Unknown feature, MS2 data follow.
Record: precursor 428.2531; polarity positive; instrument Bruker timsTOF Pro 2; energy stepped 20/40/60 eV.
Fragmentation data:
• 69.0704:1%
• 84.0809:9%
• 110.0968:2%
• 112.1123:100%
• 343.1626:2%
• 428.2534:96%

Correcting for [M+H]+, the parent compound comes out at 428.2531 - 1.0073 = 427.2458 Da.
Elemental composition C22H32F3N3O2 (+2.7 ppm, RDBE 7), picked from 71 formulas within 10 ppm.
Key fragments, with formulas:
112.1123 C7H14N+, loss of C15H19F3N2O2
84.0809 C5H10N+, loss of C17H23F3N2O2; tetrahydropyridinium (piperidine type)
Likely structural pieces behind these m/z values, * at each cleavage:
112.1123 *C1CCN(CC)CC1
The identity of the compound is CCN1CCC(N2CCC(C(=O)NCCc3ccc(OC(F)(F)F)cc3)CC2)CC1, formula C22H32F3N3O2.
